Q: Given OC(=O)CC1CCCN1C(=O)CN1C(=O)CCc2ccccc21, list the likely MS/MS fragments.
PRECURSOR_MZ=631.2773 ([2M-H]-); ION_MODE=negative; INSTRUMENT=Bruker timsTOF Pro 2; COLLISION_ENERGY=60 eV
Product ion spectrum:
msms = {
    128.0725: 16,
    130.0654: 4,
    160.0776: 54,
    186.0557: 9,
    271.1459: 100,
    315.1338: 12
}
